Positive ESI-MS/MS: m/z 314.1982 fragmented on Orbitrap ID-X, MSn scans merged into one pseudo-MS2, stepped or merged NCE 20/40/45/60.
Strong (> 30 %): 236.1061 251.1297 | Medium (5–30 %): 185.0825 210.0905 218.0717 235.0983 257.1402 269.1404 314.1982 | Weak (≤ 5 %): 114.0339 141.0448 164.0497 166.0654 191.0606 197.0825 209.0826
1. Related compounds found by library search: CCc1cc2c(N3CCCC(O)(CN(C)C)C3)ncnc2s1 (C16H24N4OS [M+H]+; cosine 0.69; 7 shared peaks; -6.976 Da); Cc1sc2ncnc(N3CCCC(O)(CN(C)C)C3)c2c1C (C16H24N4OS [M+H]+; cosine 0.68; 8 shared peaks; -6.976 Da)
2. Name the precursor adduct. [M+H]+
3. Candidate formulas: C14H24FN5O2 (-1.5 ppm), C17H23N5O (+2.1 ppm), C17H31NS2 (+3.6 ppm), C16H28ClN3O (-3.7 ppm), C9H27N7O3S (+4.2 ppm); 8 CHNOPSFCl formulas within 5 ppm
4. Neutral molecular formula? C17H23N5O
5. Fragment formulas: 269.1404 C15H17N4O+; 257.1402 C14H17N4O+; 251.1297 C15H15N4+; 235.0983 C14H11N4+; 218.0717 C14H8N3+; 209.0826 C12H9N4+; 197.0825 C11H9N4+; 185.0825 C10H9N4+
6. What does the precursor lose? C2H7N (dimethylamine or ethylamine) to 269.1404
7. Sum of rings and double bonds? 9
8. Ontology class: Organoheterocyclic compounds > Quinolines and derivatives > Imidazoquinolines
9. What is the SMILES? CCNCc1nc2c(N)nc3ccccc3c2n1CC(C)(C)O
10. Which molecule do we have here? Gardiquimod
